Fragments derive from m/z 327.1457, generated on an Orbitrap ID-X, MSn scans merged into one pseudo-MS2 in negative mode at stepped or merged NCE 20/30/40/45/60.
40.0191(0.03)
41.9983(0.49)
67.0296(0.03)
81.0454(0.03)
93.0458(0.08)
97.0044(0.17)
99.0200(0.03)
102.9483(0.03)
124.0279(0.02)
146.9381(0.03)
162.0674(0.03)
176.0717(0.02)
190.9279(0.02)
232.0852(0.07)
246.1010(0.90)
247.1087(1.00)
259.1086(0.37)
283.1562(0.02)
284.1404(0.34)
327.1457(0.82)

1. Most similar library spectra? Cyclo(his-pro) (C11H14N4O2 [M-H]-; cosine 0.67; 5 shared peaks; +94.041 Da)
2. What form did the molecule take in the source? [M-H]-
3. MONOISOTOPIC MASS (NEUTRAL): 328.1535
4. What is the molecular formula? C17H20N4O3
5. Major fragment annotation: 284.1404 C16H18N3O2-, 259.1086 C14H15N2O3-, 247.1087 C13H15N2O3-, 246.1010 C13H14N2O3-, 41.9983 CNO-
6. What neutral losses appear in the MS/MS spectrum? CHNO (isocyanic acid) to 284.1404
7. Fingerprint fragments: 41.9983 = cyanate
8. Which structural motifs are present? imide; methoxy; urea; benzene ring; imidazole
9. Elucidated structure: O=C1NC(Cc2cnc[nH]2)C(=O)N1CCCc1cccc(OC)c1
